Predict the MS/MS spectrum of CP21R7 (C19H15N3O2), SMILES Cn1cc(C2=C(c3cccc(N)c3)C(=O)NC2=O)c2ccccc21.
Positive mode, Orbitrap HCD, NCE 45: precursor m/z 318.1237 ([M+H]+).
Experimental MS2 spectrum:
intense: 106.0650 144.0444 232.1001 247.1234 286.0987 300.1143 303.1014 | moderate: 158.0601 206.0968 245.1077 272.1191 285.0907
